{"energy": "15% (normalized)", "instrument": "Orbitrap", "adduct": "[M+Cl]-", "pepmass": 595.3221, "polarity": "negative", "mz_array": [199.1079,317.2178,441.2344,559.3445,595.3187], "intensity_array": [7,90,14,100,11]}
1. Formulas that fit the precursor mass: C25H48N6O8 (-1.2 ppm), C29H48F4N4S (-1.6 ppm), C24H51F3N6OS2 (+1.6 ppm), C33H49FO6 (+2.5 ppm); 94 CHNOPSFCl formulas within 5 ppm
2. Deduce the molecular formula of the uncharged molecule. C25H48N6O8
3. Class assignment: Carboxylic acid derivatives
4. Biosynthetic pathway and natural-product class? Fatty acids > Fatty amides > N-acyl amines
5. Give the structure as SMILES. C(CCCN)CN(O)C(=O)CCC(=O)NCCCCCN(O)C(=O)CCC(=O)NCCCCCN(O)C(C)=O
6. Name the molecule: deferoxamine
